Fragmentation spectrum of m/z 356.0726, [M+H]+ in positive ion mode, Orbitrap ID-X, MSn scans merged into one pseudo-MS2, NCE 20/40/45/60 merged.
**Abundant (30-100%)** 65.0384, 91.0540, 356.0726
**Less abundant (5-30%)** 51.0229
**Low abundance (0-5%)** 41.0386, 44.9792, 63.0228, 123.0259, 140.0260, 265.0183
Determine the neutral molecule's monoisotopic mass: 355.0658
MolecularFormula: C17H14ClN5S
Can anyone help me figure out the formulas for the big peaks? 91.0540 C7H7+
Structural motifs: aniline nitrogen, thioether, benzene ring, aryl chloride
Which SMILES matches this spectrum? Clc1cccc(N2C=Nn3c(nnc3SCc3ccccc3)C2)c1
